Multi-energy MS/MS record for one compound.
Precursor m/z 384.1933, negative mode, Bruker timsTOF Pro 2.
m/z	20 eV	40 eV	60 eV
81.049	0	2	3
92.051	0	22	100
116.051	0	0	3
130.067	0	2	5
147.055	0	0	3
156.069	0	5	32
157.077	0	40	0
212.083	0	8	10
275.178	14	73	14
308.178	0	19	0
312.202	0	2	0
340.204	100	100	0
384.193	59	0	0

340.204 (C20H26N3O2-) dominates at low energy and 92.051 (C6H6N-) at high energy.
Q: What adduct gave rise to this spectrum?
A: [M-H]-
Q: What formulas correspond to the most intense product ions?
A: 340.204 C20H26N3O2-; 308.178 C19H22N3O-; 157.077 C10H9N2-; 156.069 C10H8N2-; 92.051 C6H6N-
Q: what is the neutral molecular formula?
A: C21H27N3O4
Q: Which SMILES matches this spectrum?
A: COCCC1(CNC(=O)c2ccc(-n3ncc(C(=O)O)c3C)cc2)CCCC1
